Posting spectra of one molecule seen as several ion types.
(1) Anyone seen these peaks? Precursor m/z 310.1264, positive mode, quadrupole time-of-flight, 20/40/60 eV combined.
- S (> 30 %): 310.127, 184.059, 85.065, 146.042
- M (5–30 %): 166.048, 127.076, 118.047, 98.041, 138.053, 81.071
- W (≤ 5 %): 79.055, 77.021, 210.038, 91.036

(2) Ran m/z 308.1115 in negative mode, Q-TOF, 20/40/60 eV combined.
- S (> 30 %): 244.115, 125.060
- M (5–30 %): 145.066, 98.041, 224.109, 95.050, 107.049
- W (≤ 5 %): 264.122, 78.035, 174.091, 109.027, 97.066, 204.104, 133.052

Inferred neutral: 309.1191 from 310.1264 as [M+H]+; 309.1188 from 308.1115 as [M-H]-
- Which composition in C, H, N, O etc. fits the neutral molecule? C13H18F3NO4
- Key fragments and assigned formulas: from the [M+H]+ precursor, 184.059 C6H9F3NO2+; 166.048 C6H7F3NO+; 127.076 C7H11O2+; 118.047 C5H6F2N+; 85.065 C5H9O+
- SMILES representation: O=C(CC1CCCCO1)N1CCC(C(=O)O)(C(F)(F)F)C1
